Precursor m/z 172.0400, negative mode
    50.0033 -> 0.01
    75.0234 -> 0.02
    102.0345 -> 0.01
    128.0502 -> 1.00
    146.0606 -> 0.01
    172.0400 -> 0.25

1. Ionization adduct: [M-H]-
2. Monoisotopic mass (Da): 173.0477
3. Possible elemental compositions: C10H7NO2 (-2.3 ppm), C5H8ClN5 (+2.6 ppm)
4. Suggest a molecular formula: C10H7NO2
5. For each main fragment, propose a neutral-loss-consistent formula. 128.0502 C9H6N-
6. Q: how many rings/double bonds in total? 8
7. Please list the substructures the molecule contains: carboxylic acid, nitrile, benzene ring
8. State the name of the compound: 8-Cyanobicyclo[4.2.0]octa-1(6),2,4-triene-2-carboxylic acid
9. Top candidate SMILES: N#CC1Cc2cccc(C(=O)O)c21
10. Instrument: Orbitrap ID-X, MSn scans merged into one pseudo-MS2
11. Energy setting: merged NCE 15/20/40/60
